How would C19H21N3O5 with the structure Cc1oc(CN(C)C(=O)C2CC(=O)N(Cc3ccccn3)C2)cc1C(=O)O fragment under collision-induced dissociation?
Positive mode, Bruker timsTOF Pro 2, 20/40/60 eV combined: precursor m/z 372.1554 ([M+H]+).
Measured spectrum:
Abundant (> 30 %)	372.156 [C19H22N3O5+] 139.040 [C7H7O3+] 234.125 [C12H16N3O2+] 121.029 [C7H5O2+]
Less abundant (5–30 %)	121.077 [C7H9N2+] 92.051 [C6H6N+]
Low abundance (≤ 5 %)	203.083 [C11H11N2O2+] 79.019 [C5H3O+] 93.034 [C6H5O+] 354.146 [C19H20N3O4+] 216.114 [C12H14N3O+]
